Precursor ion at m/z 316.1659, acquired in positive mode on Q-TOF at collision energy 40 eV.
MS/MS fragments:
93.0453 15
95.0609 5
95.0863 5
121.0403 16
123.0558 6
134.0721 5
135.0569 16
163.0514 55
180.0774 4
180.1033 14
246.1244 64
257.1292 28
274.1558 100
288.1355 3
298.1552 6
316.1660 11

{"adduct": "[M+H]+", "formula": "C17H21N3O3", "smiles": "CC(=O)Nc1cc(C(=O)N2CC3(CCC3)C3COCC32)ccn1"}
